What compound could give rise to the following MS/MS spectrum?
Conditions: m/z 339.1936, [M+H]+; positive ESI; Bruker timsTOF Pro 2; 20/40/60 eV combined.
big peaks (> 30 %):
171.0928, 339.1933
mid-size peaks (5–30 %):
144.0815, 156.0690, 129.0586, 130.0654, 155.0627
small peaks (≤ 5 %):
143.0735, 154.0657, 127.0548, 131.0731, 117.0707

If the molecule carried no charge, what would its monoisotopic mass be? 338.1855
Precursor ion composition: C18H23N6O+
Molecular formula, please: C18H22N6O
Note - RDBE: 11
Annotated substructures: methoxy; tertiary amine; benzene ring; pyrrolidine; pyrazole
Any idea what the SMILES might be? COC1CN(Cc2ccnn2-c2ccccc2C)CC1c1c[nH]nn1
